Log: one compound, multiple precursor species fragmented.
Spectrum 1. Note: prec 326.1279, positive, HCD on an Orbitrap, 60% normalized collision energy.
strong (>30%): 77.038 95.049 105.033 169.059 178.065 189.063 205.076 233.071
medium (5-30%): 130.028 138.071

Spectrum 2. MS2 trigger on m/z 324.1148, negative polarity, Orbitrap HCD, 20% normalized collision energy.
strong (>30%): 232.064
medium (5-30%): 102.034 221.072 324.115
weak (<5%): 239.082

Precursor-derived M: 325.1206 from 326.1279 as [M+H]+; 325.1221 from 324.1148 as [M-H]-.
Molecular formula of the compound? C21H15N3O
Give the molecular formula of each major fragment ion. from the [M-H]- precursor, 232.064 C15H8N2O-, 221.072 C14H9N2O-, 102.034 C7H4N-
Resolved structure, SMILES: N#Cc1ccc(C=Nc2ccccc2C(=O)Nc2ccccc2)cc1
Assigned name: 2-[(4-cyanobenzylidene)amino]-N-phenylbenzamide
